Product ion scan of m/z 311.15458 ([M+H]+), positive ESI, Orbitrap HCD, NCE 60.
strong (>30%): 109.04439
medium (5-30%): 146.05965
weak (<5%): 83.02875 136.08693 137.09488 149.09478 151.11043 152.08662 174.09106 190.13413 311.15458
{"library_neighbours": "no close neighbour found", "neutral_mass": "310.1481", "candidate_formulas": "C22H18N2 (+1.0 ppm), C19H19FN2O (-2.7 ppm), C14H22N4O2S (+3.1 ppm), C11H21ClF2N6 (-3.6 ppm), C12H24FN2O4P (+4.9 ppm); 17 CHNOPSFCl formulas within 5 ppm", "formula": "C19H19FN2O", "precursor_ion": "C19H20FN2O+", "fragments": "152.08662 C9H11FN+; 146.05965 C9H8NO+; 109.04439 C7H6F+", "smiles": "c1cccc2nc(C3CCCN(Cc4ccccc4F)C3)oc12"}
